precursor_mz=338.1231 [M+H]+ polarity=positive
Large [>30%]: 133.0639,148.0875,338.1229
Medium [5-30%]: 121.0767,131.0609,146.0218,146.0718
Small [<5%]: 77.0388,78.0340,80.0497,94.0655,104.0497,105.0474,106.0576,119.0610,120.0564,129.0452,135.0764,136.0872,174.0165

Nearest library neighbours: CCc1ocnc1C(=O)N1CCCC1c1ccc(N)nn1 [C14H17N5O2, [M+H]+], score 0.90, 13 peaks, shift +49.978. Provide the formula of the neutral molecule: C15H14F3N5O. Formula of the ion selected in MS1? C15H15F3N5O+. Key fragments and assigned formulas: 146.0718 C8H8N3+; 146.0218 C6H3F3N+; 131.0609 C8H7N2+; 104.0497 C7H6N+. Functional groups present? amide, pyridine, pyrrolidine, trifluoromethyl. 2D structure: Nc1ccc(C2CCCN2C(=O)c2ccc(C(F)(F)F)cn2)nn1. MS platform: Bruker timsTOF Pro 2. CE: 20/40/60 eV combined. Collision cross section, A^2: 176.4.
